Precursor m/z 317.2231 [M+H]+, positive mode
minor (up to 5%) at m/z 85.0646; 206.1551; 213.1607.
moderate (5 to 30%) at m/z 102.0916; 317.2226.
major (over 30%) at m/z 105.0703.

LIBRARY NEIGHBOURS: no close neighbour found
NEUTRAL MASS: 316.2151
FORMULA: C19H28N2O2
FRAGMENTS: 105.0703 C8H9+; 102.0916 C5H12NO+
RDBE: 7
SMILES: CC(c1ccccc1)N(CC1CCC1)C(=O)NC1CCOCC1
INSTRUMENT: Bruker timsTOF Pro 2
COLLISION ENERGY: 20 eV
CCS: 176.4
